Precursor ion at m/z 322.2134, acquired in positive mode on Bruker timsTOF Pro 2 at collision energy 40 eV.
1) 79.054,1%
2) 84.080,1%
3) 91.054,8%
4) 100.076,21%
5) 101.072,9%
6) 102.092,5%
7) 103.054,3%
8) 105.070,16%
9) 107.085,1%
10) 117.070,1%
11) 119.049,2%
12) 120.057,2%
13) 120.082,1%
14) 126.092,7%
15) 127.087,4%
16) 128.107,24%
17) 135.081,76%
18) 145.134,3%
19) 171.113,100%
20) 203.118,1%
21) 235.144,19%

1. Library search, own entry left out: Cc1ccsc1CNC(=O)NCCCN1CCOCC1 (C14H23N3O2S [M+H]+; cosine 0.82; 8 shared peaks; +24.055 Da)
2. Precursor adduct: [M+H]+
3. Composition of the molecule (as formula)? C17H27N3O3
4. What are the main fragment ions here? 235.144 C13H19N2O2+; 171.113 C8H15N2O2+; 135.081 C9H11O+; 128.107 C7H14NO+; 100.076 C5H10NO+
5. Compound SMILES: COCc1ccc(CNC(=O)NCCCN2CCOCC2)cc1
